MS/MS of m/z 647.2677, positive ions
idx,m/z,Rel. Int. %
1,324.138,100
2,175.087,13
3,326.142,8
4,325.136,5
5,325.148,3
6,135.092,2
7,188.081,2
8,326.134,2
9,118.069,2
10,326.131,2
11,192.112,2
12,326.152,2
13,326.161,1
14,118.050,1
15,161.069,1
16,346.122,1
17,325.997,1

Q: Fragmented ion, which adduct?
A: [2M+H]+
Q: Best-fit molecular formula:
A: C15H21N3O3S
Q: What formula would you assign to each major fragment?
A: 324.138 C15H22N3O3S+; 175.087 C10H11N2O+
Q: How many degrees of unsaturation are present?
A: 7
Q: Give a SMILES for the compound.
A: CN1C(=O)CC(NS(=O)(=O)CCC2CC2)C1c1cccnc1
Q: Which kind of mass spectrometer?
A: Bruker timsTOF Pro 2
Q: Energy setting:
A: stepped 20/40/60 eV
Q: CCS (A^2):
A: 252.3
